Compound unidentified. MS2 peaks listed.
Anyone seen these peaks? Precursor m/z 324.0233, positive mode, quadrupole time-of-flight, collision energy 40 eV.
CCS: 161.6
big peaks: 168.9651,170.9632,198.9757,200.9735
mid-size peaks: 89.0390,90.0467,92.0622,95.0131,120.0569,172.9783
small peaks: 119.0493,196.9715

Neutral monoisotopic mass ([M+H]+): 324.0233 - 1.0073 = 323.0160 Da
Elemental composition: C14H14BrNO3, +1.0 ppm, RDBE 8.
Can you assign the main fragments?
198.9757 C8H8BrO+, loss of C6H7NO2
168.9651 C7H6Br+, loss of C7H9NO3
120.0569 C8H8O+, loss of C6H7BrNO2
95.0131 C5H3O2+, loss of C9H12BrNO
92.0622 C7H8+, loss of C7H7BrNO3
90.0467 C7H6+, loss of C7H9BrNO3
89.0390 C7H5+, loss of C7H10BrNO3
Likely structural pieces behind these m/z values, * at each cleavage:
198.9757 *Cc1cc(Br)ccc1OC
168.9651 *Cc1cc(Br)ccc1*
120.0569 *Cc1cc(*)ccc1OC
95.0131 *C(=O)c1ccco1
The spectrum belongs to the C14H14BrNO3 compound COc1ccc(Br)cc1CN(C)C(=O)c1ccco1.
